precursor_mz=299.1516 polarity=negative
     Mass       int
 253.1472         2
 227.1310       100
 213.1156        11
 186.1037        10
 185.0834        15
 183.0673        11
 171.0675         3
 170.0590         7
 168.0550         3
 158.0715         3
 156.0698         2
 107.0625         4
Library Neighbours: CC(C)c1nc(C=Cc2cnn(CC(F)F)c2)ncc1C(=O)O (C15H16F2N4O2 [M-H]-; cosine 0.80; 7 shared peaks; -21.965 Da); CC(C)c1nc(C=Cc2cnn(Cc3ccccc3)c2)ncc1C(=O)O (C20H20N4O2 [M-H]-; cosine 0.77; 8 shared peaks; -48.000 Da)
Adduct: [M-H]-
Formula: C16H20N4O2
Fragments: 227.1310 C13H15N4-, 213.1156 C12H13N4-, 107.0625 C6H7N2-
Smiles: CC(C)c1nc(C=Cc2cnn(C(C)C)c2)ncc1C(=O)O
Instrument: Bruker timsTOF Pro 2
Collision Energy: 40 eV
Ccs: 190.4
